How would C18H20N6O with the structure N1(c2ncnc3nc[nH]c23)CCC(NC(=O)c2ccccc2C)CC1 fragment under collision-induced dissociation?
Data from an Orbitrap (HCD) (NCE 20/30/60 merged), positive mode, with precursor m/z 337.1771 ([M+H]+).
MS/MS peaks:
91.0541 = 365 <C7H7+>
109.0647 = 94
119.0490 = 999 <C8H7O+>
148.0617 = 128 <C6H6N5+>
174.0776 = 40 <C8H8N5+>
202.1088 = 82 <C10H12N5+>
337.1771 = 590 <C18H21N6O+>
